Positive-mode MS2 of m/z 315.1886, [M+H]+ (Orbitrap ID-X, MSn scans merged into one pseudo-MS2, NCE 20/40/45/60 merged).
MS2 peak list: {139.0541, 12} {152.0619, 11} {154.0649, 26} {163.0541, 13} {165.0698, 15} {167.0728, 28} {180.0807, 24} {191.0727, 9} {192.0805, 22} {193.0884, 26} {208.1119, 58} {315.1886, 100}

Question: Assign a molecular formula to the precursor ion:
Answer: C19H27N2S+
Question: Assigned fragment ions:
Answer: 208.1119 C15H14N+, 193.0884 C14H11N+, 192.0805 C14H10N+, 180.0807 C13H10N+, 167.0728 C12H9N+, 165.0698 C13H9+, 163.0541 C13H7+, 154.0649 C11H8N+
Question: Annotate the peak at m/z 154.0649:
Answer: C11H8N+
Question: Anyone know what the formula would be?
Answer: C19H26N2S
Question: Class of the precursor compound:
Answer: Organoheterocyclic compounds > Quinolines and derivatives > Indoloquinolines
Question: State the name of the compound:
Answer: pergolide
Question: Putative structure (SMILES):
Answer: CCCN1CC(CSC)CC2c3cccc4[nH]cc(c34)CC21
